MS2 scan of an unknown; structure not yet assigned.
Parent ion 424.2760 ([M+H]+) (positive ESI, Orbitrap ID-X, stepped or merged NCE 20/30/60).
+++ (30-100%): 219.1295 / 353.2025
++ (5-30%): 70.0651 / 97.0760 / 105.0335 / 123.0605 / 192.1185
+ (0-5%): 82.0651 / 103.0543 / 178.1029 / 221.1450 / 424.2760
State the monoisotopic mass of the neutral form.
423.2686
What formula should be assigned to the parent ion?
C26H35FN3O+
Peak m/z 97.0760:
C5H9N2+
Elemental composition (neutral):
C26H34FN3O
Give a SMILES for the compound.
CC(CN1CCN(CC(c2ccc(F)cc2)N2CCCC2)CC1)C(=O)c1ccccc1
